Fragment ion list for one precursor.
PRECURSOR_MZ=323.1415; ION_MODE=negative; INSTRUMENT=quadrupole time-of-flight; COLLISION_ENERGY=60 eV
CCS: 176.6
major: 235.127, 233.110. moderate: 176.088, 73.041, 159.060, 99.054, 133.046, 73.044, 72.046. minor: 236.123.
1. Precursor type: [M+HCOO]-
2. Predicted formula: C15H19FN2O2
3. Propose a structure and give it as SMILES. C1CC(c2ccc(F)cc2)CC1NC(=O)CNC(C)=O
